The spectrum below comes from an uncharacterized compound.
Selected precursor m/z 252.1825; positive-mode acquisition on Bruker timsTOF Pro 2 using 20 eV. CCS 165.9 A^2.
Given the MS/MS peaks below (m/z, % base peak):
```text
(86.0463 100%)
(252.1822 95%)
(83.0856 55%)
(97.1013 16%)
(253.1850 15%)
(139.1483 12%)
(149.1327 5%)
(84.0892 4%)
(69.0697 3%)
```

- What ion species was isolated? [M+H]+
- Note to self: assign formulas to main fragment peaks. 149.1327 C11H17+; 139.1483 C10H19+; 97.1013 C7H13+; 86.0463 CH4N5+; 83.0856 C6H11+
- Deduce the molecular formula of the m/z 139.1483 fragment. C10H19+
- Proposed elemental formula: C12H21N5O
- What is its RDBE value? 5
- Predicted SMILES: CCC(CC1CCCCC1)C(=O)Nc1nnn[nH]1
